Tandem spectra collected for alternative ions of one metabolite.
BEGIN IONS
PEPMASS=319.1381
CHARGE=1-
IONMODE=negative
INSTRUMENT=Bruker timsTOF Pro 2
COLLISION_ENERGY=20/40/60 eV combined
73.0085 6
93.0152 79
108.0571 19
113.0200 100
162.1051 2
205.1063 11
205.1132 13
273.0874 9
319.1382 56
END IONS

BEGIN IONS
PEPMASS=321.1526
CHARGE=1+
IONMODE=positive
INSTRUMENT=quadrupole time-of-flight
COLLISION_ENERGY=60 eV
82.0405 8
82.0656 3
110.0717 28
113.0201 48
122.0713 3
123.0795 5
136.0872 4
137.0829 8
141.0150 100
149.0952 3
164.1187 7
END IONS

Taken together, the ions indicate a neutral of 320.1454 from 319.1381 as [M-H]-, 320.1453 from 321.1526 as [M+H]+.
formula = C16H18F2N4O
fragments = from the [M-H]- precursor, 113.0200 C6H3F2-; 108.0571 C5H6N3-; 73.0085 C6H-
smiles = c1cc(F)c(C(=O)NC(c2nnc3n2CCC3)C(C)C)cc1F
